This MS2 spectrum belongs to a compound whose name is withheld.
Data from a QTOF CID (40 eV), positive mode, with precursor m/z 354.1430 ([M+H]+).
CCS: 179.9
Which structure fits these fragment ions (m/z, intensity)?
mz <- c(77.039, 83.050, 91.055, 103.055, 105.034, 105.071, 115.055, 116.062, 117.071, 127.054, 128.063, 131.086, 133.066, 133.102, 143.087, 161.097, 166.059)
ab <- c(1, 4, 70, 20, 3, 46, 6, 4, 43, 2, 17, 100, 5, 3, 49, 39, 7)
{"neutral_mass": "353.1351", "precursor_ion": "C17H19F3N3O2+", "fragments": "166.059 C5H7F3N3+; 91.055 C7H7+; 83.050 C5H7O+", "formula": "C17H18F3N3O2", "rdbe": "9", "groups": "amide; benzene ring; pyrazole; trifluoromethyl", "name": "4-phenyl-N-[1-(2,2,2-trifluoroethyl)-1H-pyrazol-3-yl]oxane-4-carboxamide", "smiles": "O=C(Nc1ccn(CC(F)(F)F)n1)C1(c2ccccc2)CCOCC1"}
